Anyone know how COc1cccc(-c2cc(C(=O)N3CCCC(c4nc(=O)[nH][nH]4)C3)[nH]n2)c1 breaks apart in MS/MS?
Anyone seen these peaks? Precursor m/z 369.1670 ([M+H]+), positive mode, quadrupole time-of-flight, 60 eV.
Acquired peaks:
mz,intensity,formula
201.0670,100,C11H9N2O2+
186.0426,12,
173.0713,10,C10H9N2O+
169.1091,8,C7H13N4O+
158.0482,9,
146.0619,61,
145.0653,99,
140.0821,39,C6H10N3O+
130.0419,46,C7H4N3+
121.0653,20,
116.0499,13,
115.0547,46,
102.0467,60,
91.0541,21,C7H7+
89.0379,8,C7H5+
77.0383,8,C6H5+
